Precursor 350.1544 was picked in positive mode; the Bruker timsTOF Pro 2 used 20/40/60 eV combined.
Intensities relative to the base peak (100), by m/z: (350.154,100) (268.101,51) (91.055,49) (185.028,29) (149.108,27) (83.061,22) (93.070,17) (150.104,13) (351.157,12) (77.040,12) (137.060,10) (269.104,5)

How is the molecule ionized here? [M+H]+. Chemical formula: C17H23N3O3S. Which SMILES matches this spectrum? COc1ccc(C)cc1S(=O)(=O)N1CCCCC1c1ccnn1C. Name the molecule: 1-(2-methoxy-5-methylbenzenesulfonyl)-2-(1-methyl-1H-pyrazol-5-yl)piperidine.
